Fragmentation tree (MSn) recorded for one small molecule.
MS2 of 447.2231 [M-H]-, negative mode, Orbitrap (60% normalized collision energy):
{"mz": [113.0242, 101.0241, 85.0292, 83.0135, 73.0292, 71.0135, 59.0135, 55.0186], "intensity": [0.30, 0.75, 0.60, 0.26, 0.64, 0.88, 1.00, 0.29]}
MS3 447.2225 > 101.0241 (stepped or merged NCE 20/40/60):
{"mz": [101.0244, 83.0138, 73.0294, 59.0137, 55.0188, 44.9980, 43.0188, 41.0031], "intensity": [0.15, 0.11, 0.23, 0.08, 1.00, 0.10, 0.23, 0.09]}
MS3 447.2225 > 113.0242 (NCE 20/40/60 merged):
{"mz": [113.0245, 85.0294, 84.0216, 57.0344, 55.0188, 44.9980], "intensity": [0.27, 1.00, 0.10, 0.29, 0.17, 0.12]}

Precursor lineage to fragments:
C21H35O10- -(C17H30O7)-> C4H5O3-
C21H35O10- -(C16H30O7)-> C5H5O3-
formula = C21H36O10
class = Lipids and lipid-like molecules > Prenol lipids > Terpene glycosides
smiles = CC1(C)C2CCC(COC3OC(COC4OCC(O)(CO)C4O)C(O)C(O)C3O)C1C2
